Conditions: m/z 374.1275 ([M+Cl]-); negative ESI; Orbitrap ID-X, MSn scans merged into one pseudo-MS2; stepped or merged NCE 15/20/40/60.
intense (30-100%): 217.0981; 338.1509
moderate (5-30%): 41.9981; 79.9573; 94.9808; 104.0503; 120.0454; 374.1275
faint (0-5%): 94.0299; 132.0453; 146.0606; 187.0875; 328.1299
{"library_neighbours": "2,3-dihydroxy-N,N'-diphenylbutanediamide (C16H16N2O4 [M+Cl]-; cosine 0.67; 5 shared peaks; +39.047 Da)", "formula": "C19H21N3O3", "fragments": "338.1509 C19H20N3O3-; 217.0981 C12H13N2O2-; 120.0454 C7H6NO-; 104.0503 C7H6N-; 41.9981 CNO-", "diagnostic_ions": "41.9981 = cyanate", "smiles": "O=C(NC(Cc1cccnc1)C(=O)NC1CCOC1)c1ccccc1"}
